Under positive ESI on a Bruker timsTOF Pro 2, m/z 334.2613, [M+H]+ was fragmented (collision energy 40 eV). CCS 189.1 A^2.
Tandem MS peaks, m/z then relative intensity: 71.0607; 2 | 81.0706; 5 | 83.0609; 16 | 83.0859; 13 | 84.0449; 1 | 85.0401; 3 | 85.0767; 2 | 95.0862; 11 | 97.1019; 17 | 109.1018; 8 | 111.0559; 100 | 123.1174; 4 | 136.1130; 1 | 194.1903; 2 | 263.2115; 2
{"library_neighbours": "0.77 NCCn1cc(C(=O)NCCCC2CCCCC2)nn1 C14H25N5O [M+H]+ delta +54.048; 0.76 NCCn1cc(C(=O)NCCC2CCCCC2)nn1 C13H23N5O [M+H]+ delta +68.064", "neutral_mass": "333.2529", "candidate_formulas": "C16H36N3O2P (-1.5 ppm), C17H36ClN3O (-2.0 ppm), C18H31N5O (+3.5 ppm); 7 CHNOPSFCl formulas within 10 ppm", "formula": "C18H31N5O", "precursor_ion": "C18H32N5O+", "smiles": "NCCn1cc(C(=O)NCC2(C3CCCCC3)CCCCC2)nn1"}
